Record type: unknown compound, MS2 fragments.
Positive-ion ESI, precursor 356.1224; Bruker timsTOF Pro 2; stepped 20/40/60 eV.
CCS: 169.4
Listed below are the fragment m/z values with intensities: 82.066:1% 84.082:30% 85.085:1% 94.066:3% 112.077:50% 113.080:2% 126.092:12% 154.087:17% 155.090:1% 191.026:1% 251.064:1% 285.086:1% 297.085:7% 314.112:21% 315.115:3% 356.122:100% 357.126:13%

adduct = [M+H]+
neutral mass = 355.1144
precursor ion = C16H17F3N3O3+
fragments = 314.112 C14H15F3N3O2+; 297.085 C14H12F3N2O2+; 126.092 C7H12NO+; 112.077 C6H10NO+; 84.082 C5H10N+
neutral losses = C2H2O (ketene) to 314.112
diagnostic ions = 84.082 = tetrahydropyridinium (piperidine type)
formula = C16H16F3N3O3
rdbe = 9
groups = amide, benzene ring, piperidine, trifluoromethyl
smiles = CC(=O)N1CCCC(c2nc(-c3ccccc3OC(F)(F)F)no2)C1
